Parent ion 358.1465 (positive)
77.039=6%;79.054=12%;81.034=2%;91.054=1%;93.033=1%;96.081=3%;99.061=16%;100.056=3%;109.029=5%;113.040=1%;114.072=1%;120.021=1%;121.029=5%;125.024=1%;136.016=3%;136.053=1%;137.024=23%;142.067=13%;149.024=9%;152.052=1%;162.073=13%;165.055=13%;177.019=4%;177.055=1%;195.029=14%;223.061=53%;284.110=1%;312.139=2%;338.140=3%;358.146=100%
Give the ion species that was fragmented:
[M+H]+
Composition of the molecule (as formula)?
C17H21F2NO5
Calculated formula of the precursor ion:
C17H22F2NO5+
Annotate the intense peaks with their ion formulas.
223.061 C11H11O5+, 195.029 C9H7O5+, 162.073 C7H10F2NO+, 137.024 C7H5O3+, 99.061 C6H8F+
Which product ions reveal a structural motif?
77.039 = phenyl
Report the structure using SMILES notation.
C1(F)(F)CCCN(C(=O)c2ccc(OCC(=O)O)c(OCC)c2)CC1
Instrument:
Bruker timsTOF Pro 2
Collision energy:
20/40/60 eV combined
CCS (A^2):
184.7
